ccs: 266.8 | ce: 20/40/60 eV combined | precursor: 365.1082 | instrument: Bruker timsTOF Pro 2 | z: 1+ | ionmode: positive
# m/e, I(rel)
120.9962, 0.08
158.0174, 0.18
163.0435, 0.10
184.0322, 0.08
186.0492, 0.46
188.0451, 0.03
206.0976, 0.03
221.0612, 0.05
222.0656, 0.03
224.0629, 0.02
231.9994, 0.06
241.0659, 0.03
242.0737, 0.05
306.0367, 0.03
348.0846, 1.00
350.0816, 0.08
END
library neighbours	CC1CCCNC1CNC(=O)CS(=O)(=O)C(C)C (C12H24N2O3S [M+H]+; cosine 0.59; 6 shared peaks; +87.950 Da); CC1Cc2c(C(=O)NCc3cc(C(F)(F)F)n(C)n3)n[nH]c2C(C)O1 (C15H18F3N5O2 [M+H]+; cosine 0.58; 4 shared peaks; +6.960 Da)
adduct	[M+NH4]+
formula	C15H19ClFNO3S
smiles	CC(C(=O)N1CCCc2cc(Cl)cc(F)c21)S(=O)(=O)C(C)C
